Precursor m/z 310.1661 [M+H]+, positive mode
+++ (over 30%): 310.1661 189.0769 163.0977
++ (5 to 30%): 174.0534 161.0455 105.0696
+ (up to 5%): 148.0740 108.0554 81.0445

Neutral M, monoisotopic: 309.1590
Give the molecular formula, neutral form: C17H19N5O
MS2 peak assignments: 189.0769 C9H9N4O+, 163.0977 C8H11N4+, 105.0696 C8H9+
Identify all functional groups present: urea; benzene ring; pyridine
In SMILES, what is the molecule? CCc1nc2c(NC(=O)NCCc3ccccc3)cccn2n1
What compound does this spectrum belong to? 3-{2-ETHYL-[1,2,4]TRIAZOLO[1,5-A]PYRIDIN-8-YL}-1-(2-PHENYLETHYL)UREA
Which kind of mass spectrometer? Orbitrap ID-X
Energy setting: stepped or merged NCE 15/20/30/60
